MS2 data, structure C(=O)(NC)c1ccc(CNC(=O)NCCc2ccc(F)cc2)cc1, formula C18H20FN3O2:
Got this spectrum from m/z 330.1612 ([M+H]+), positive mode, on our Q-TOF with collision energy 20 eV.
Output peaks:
140.0873 100 C8H11FN+
123.0609 80 C8H8F+
330.1617 77 C18H21FN3O2+
148.0761 33 C9H10NO+
191.0821 31 C10H11N2O2+
299.1191 13 C17H16FN2O2+
136.0764 8
165.1023 4 C9H13N2O+
120.0807 4 C8H10N+
